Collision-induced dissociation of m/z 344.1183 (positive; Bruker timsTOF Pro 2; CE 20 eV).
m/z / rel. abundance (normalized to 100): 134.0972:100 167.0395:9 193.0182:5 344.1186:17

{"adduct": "[M+H]+", "candidate_formulas": "C8H19ClFN9OS (+1.3 ppm), C13H24ClFNO4P (-1.5 ppm), C16H17N5O2S (+2.1 ppm), C13H16ClF2N7 (-3.9 ppm); 73 CHNOPSFCl formulas within 10 ppm", "formula": "C16H17N5O2S", "precursor_ion": "C16H18N5O2S+", "fragments": "193.0182 C7H5N4OS+; 167.0395 C6H7N4S+; 134.0972 C9H12N+", "smiles": "Cc1cccc(CCCOC(=O)c2sc(-c3nnc[nH]3)nc2C)n1"}
